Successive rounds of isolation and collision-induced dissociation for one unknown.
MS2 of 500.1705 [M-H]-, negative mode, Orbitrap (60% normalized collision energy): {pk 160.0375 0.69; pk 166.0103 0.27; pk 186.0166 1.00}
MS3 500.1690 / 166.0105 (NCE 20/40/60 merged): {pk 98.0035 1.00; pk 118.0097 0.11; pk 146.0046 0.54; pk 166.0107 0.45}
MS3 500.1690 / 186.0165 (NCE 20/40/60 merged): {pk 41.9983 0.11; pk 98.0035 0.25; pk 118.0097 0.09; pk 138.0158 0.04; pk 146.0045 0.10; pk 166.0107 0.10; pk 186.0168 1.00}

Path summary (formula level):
C28H21F3N5O-, minus C20H19FN4 gives C8H2F2NO-
1. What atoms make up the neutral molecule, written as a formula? C28H22F3N5O
2. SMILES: Cc1ccc(C(=O)Nc2cccc(C(F)(F)F)c2)cc1-c1ccc2c(-c3cnn(C4CC4)c3)n[nH]c2c1
3. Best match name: FGFR1/DDR2 inhibitor 1
